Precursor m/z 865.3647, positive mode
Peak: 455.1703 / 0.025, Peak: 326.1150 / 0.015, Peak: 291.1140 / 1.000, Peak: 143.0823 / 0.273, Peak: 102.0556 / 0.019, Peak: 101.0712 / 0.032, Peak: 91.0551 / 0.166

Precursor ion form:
[2M+H]+
Which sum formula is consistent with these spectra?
C24H24N4O4
Identify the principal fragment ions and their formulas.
291.1140 C18H15N2O2+; 143.0823 C6H11N2O2+; 101.0712 C4H9N2O+; 91.0551 C7H7+
Can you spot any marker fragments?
91.0551 = benzyl/tropylium
What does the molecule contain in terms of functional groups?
amide, lactam, benzene ring
Putative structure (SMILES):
c1cccc2c1C(=O)N(Cc1ccccc1)C1(C(=O)NC3CN(C(C)=O)C3)CCC(=O)N21
Instrument:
Bruker timsTOF Pro 2
Energy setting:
60 eV
Collision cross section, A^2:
276.1
